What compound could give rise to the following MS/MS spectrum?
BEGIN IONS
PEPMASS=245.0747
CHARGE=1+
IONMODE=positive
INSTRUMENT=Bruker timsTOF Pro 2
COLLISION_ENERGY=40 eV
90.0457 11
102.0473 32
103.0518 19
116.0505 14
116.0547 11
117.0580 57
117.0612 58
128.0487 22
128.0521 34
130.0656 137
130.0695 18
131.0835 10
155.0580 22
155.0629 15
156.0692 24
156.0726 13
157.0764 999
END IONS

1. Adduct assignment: [M+H-NH3]+
2. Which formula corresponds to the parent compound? C13H15N3OS
3. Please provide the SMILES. CC(SCc1ccn(-c2ccccc2)n1)C(N)=O
